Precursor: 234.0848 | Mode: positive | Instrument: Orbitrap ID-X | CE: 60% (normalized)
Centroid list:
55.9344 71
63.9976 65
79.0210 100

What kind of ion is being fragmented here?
[M+Na]+
Proposed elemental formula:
C9H13N3O3
